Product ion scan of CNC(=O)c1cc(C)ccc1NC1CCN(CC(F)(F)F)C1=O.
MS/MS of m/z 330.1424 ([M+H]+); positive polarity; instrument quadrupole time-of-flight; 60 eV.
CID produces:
(91.0544, 100) | (144.0814, 91) | (117.0704, 34) | (164.0324, 29) | (115.0545, 24) | (106.0657, 21) | (143.0735, 16) | (107.0726, 16)
CCS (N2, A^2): 171.3
